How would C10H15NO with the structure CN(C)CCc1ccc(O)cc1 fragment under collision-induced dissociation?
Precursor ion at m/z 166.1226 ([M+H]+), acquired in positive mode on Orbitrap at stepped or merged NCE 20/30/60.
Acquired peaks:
(166.123,20) (C10H16NO+) | (121.065,100) (C8H9O+) | (103.054,23) (C8H7+) | (95.049,30) (C6H7O+) | (93.070,11) (C7H9+) | (91.054,19) (C7H7+) | (53.038,2) (C4H5+) | (46.065,5) (C2H8N+)
